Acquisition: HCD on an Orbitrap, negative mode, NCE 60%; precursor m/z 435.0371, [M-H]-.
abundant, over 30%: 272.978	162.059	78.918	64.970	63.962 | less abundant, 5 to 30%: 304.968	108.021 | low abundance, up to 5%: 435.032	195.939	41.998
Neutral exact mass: 436.0456
What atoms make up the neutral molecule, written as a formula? C19H21BrN2O3S
Which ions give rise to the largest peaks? 272.978 C13H8BrNO-; 195.939 C7H3BrNO-; 162.059 C6H12NO2S-; 78.918 Br-; 64.970 HO2S-; 63.962 O2S-; 41.998 CNO-
Chemical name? AK-7
Top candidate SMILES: O=C(Nc1cccc(Br)c1)c1cccc(S(=O)(=O)N2CCCCCC2)c1
